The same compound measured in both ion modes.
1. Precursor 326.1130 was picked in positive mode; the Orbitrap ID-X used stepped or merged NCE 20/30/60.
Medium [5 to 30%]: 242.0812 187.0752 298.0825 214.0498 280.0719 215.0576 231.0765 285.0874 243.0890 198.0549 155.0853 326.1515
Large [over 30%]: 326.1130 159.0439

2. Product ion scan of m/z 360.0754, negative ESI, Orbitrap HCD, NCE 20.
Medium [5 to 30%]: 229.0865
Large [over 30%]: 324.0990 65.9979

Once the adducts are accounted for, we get 325.1057 from 326.1130 as [M+H]+, 325.1060 from 360.0754 as [M+Cl]-.
Empirical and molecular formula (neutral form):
C17H15N3O4
Peak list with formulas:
from the [M+H]+ precursor, 298.0825 C15H12N3O4+; 242.0812 C14H12NO3+; 214.0498 C12H8NO3+; 187.0752 C12H11O2+; 159.0439 C10H7O2+
Structure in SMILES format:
CCOC(=O)c1ccc(-c2ccc(C=NNC(=O)CC#N)o2)cc1
